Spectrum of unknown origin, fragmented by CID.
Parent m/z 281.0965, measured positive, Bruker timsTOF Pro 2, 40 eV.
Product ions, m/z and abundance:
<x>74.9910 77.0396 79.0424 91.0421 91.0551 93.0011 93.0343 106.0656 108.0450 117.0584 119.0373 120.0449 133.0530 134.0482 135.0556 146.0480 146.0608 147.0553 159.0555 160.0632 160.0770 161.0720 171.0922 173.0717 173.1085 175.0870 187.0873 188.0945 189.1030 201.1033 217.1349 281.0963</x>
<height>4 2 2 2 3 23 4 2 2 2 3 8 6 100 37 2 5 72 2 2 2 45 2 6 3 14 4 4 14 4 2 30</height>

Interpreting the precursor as [M+H]+ gives M = 281.0965 - 1.0073, i.e. 280.0892 Da.
Formula: C13H16N2O3S, +3.8 ppm, RDBE 7 (one of 35 candidates at 10 ppm).
Identify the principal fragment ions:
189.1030 C11H13N2O+, loss of C2H4O2S
175.0870 C10H11N2O+, loss of C3H6O2S
161.0720 C9H9N2O+, loss of C4H8O2S
147.0553 C8H7N2O+, loss of C5H10O2S
135.0556 C7H7N2O+, loss of C6H10O2S
134.0482 C7H6N2O+, loss of C6H11O2S
93.0011 C2H5O2S+, loss of C11H12N2O
The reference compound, CC1CN(c2nc3ccccc3o2)CCS(=O)(=O)C1, has the formula C13H16N2O3S.
